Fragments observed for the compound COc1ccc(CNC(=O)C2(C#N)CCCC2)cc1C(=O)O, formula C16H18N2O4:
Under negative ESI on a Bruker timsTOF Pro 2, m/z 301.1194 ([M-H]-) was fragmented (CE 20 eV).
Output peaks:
Low:
301.1200 [C16H17N2O4-]
Mid:
119.0504 [C8H7O-] 137.0703 [C7H9N2O-] 257.1299 [C15H17N2O2-]
High:
227.1178 [C14H15N2O-]
